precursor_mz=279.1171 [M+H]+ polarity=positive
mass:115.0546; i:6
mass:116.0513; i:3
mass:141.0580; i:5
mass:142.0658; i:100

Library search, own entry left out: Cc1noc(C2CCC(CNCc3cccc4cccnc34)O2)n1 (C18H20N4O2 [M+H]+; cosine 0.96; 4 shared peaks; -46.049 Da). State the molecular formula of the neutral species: C14H18N2O2S. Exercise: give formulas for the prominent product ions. 142.0658 C10H8N+; 141.0580 C10H7N+. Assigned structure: CCCS(=O)(=O)N(C)Cc1cccc2cccnc12. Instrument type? Bruker timsTOF Pro 2. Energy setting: 40 eV. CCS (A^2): 157.2.
